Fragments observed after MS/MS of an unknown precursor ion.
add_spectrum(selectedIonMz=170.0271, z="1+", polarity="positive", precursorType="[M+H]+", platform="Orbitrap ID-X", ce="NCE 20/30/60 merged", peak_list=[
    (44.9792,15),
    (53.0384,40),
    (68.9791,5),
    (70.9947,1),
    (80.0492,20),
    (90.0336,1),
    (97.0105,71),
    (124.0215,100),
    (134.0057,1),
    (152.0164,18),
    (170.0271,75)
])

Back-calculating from [M+H]+, 170.0271 - 1.0073 yields a neutral mass of 169.0198 Da.
Formula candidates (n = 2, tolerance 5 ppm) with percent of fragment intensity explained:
C7H7NO2S +0.4 ppm, 100%
C5HF2N5 -1.1 ppm, 0%
Anyone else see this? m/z 124.0215 fits C6H6NS+ from C7H7NO2S but nothing from C5HF2N5.
Most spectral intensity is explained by C7H7NO2S; it sits at +0.4 ppm with RDBE 5.
Reading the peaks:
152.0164 C7H6NOS+, loss of water (H2O)
124.0215 C6H6NS+, loss of formic acid (or H2O + CO) (CH2O2)
68.9791 C3HS+, loss of C4H7NO2
Confirmed: O=C(O)c1ncsc1C1CC1 (C7H7NO2S).
